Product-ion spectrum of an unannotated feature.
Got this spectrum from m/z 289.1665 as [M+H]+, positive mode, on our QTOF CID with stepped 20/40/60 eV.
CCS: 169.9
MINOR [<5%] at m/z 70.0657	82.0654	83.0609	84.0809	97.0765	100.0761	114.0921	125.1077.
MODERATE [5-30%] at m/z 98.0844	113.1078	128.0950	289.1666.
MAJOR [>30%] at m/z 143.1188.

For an [M+H]+ ion, the uncharged species has mass 289.1665 - 1.0073 = 288.1592 Da.
15 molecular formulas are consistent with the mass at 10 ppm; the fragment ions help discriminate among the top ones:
C12H21FN4O3 -1.9 ppm, 100%
C15H20N4O2 +2.1 ppm, 100%
C13H25N2O3P -3.7 ppm, 100%
C14H25ClN2O2 -4.3 ppm, 100%
Result: C15H20N4O2 (+2.1 ppm, RDBE 8). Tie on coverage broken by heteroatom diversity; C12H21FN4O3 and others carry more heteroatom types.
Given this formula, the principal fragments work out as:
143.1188 C7H15N2O+, loss of C8H6N2O
128.0950 C6H12N2O+, loss of C9H9N2O
113.1078 C6H13N2+, loss of C9H8N2O2
100.0761 C5H10NO+, loss of C10H11N3O
98.0844 C5H10N2+, loss of C10H11N2O2
97.0765 C5H9N2+, loss of C10H12N2O2
Cleavage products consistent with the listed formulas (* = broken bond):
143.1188 *CN1CCNC(CCO)C1
128.0950 *N1CCNC(CCO)C1
On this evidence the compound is 2-{4-[(3-phenyl-1,2,4-oxadiazol-5-yl)methyl]piperazin-2-yl}ethan-1-ol (C15H20N4O2), SMILES C1CN(Cc2nc(-c3ccccc3)no2)CC(CCO)N1.
